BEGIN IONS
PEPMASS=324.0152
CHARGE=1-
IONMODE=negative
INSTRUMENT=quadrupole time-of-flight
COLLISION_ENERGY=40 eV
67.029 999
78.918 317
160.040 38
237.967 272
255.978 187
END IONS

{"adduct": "[M-H]-", "neutral_mass": "325.0226", "formula": "C13H13BrFN3O", "fragments": "237.967 C10H6BrFN-, 78.918 Br-, 67.029 C3H3N2-", "groups": "amide; benzene ring; pyrazole; aryl fluoride; aryl bromide", "smiles": "Cc1cc(F)c(Br)cc1NC(=O)CCn1cccn1"}
